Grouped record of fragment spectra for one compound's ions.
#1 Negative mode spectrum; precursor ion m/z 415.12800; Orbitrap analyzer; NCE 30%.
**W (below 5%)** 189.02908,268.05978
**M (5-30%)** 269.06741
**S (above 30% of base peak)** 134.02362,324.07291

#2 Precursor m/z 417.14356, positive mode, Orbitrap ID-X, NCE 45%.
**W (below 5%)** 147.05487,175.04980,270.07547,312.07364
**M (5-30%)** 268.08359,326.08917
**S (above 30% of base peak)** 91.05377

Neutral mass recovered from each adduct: 416.1353 from 415.12800 as [M-H]-; 416.1363 from 417.14356 as [M+H]+.
{"formula": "C24H20N2O5", "fragments": "from the [M+H]+ precursor, 326.08917 C17H14N2O5+, 312.07364 C16H12N2O5+, 268.08359 C15H12N2O3+, 175.04980 C9H7N2O2+, 91.05377 C7H7+", "class": "Organoheterocyclic compounds > Azoles > Pyrazoles", "smiles": "COC(=O)c1ccc(Oc2cn[nH]c2-c2ccc(OCc3ccccc3)cc2O)cc1", "name": "methyl 4-({3-[4-(benzyloxy)-2-hydroxyphenyl]-1H-pyrazol-4-yl}oxy)benzoate"}
